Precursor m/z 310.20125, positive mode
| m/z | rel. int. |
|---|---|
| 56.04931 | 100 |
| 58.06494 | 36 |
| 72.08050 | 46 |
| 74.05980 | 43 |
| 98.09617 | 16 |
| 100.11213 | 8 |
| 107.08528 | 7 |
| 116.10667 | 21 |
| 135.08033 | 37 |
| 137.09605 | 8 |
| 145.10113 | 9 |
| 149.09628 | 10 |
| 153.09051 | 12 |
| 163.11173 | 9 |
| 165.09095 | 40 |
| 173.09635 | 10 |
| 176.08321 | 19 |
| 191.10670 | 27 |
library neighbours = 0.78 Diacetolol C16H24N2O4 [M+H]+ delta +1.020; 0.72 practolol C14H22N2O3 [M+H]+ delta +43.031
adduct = [M+H]+
neutral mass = 309.1940
formula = C17H27NO4
class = Benzenoids > Phenol esters
name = Metipranolol
smiles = CC(=O)Oc1c(C)cc(OCC(O)CNC(C)C)c(C)c1C
instrument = Orbitrap ID-X
collision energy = NCE 60%
